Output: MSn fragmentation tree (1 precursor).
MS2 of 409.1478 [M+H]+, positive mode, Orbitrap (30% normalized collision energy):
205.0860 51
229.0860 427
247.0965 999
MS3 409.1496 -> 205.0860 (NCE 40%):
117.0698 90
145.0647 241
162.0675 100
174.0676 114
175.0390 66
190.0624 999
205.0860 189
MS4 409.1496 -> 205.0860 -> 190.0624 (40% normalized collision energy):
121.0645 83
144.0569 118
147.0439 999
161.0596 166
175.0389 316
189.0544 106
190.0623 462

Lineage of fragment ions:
C20H25O9+ -(C8H12O6)-> C12H13O3+ -(CH3)-> C11H10O3+
- From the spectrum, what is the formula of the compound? C20H24O9
- Where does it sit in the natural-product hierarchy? Polyketides / Naphthalenes
- SMILES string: C(O)C1OC(Oc2cc(OC)c3c(O)c(C(C)=O)c(C)cc3c2)C(O)C(O)C1O
- Name: Tinnevellin glucoside
